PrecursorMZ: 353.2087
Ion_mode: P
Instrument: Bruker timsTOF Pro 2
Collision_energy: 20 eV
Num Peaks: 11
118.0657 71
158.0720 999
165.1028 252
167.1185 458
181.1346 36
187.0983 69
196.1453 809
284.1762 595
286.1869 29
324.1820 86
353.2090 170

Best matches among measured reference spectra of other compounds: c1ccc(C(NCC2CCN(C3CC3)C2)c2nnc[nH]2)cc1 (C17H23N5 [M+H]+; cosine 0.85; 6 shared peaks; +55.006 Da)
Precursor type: [M+H]+
neutral_monoisotopic_mass: 352.2012
Formula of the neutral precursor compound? C19H24N6O
Q: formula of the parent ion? C19H25N6O+
Any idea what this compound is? {[(2R,3S)-2-(1-methyl-1H-pyrazol-5-yl)oxan-3-yl]methyl}[phenyl(4H-1,2,4-triazol-3-yl)methyl]amine
Deduced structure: Cn1nccc1C1OCCCC1CNC(c1ccccc1)c1nnc[nH]1
